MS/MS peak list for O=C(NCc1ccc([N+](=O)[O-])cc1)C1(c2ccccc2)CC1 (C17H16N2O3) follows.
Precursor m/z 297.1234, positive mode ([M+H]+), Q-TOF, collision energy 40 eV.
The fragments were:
Major [30-100%]: [78.047,91.054,106.042,117.070]
Moderate [5-30%]: [115.055,136.040]
Minor [0-5%]: [77.039,90.047]
Collision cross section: 174.5
